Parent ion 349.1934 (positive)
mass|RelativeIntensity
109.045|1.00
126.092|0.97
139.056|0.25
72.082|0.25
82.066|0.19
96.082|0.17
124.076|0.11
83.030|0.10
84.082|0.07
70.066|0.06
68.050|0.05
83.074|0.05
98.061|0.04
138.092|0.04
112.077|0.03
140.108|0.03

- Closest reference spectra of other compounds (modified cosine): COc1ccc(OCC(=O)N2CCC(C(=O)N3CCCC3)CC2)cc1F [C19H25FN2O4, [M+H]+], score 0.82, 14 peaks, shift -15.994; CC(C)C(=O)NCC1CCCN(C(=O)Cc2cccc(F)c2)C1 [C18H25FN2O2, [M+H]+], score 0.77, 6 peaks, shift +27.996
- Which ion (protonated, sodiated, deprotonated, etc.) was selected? [M+H]+
- Molecular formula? C19H25FN2O3
- Main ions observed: 139.056 C8H8FO+, 126.092 C7H12NO+, 109.045 C7H6F+
- Anyone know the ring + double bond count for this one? 8
- Common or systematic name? 2-(5-fluoro-2-methylphenoxy)-1-[4-(pyrrolidine-1-carbonyl)piperidin-1-yl]ethan-1-one
- Top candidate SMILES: Cc1ccc(F)cc1OCC(=O)N1CCC(C(=O)N2CCCC2)CC1
- Which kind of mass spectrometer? Bruker timsTOF Pro 2
- Which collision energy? 60 eV
- Collision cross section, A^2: 185.0
